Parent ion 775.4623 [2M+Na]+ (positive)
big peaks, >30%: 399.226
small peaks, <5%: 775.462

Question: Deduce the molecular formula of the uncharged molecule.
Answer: C21H32N2O4
Question: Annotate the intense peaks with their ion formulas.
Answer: 399.226 C21H32N2NaO4+
Question: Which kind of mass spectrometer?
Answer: Bruker timsTOF Pro 2
Question: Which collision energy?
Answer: 20 eV
Question: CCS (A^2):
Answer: 275.5
